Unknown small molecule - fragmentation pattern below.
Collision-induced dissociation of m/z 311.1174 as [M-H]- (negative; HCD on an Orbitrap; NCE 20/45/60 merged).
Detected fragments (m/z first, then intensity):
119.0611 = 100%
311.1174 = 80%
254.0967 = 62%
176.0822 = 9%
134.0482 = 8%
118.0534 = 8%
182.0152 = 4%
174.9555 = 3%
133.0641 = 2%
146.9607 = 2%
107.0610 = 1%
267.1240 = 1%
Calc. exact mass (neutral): 312.1256. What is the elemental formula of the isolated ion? C13H19N4O3S-. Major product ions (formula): 176.0822 C9H10N3O-. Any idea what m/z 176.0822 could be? C9H10N3O-. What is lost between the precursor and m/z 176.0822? C4H9NO2S. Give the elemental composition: C13H20N4O3S. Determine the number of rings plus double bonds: 6. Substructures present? sulfonamide. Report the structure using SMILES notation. N(C(C)CC)S(=O)(=O)c1c(C)[nH]c(C)c1-c1nnc(C)o1. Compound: N-(BUTAN-2-YL)-2,5-DIMETHYL-4-(5-METHYL-1,3,4-OXADIAZOL-2-YL)-1H-PYRROLE-3-SULFONAMIDE.
